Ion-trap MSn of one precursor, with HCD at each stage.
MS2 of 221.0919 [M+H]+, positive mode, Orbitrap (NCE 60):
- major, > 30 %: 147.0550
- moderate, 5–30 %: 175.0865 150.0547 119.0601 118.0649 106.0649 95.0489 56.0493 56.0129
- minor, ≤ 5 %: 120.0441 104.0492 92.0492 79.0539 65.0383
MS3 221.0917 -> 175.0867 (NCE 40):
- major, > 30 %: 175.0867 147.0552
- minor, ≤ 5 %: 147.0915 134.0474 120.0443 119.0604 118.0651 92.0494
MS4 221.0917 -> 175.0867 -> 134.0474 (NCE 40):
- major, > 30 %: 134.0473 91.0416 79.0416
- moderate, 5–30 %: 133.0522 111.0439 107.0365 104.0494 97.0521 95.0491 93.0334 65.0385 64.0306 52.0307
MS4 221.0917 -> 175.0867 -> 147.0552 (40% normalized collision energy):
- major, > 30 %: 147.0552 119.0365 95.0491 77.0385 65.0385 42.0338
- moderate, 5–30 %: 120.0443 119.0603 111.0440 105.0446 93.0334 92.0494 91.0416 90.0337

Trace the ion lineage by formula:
C11H13N2O3+ -(CH2O2)-> C10H11N2O+ -(C3H5)-> C7H6N2O+
C11H13N2O3+ -(CH2O2)-> C10H11N2O+ -(C2H4)-> C8H7N2O+
Top-ranked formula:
C11H12N2O3
Top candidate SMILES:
C1CCN(c2cccc(C(=O)O)c2)C(=O)N1
